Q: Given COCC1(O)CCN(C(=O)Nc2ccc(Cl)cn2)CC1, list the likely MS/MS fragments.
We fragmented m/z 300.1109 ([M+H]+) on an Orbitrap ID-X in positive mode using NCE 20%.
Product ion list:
mass/charge	intensity [%]	label
146.118	100	C7H16NO2+
128.107	70	C7H14NO+
155.001	68	C6H4ClN2O+
300.111	65	C13H19ClN3O3+
96.081	61	C6H10N+
282.101	13	C13H17ClN3O2+
184.027	7	C7H7ClN3O+
172.097	3	C8H14NO3+
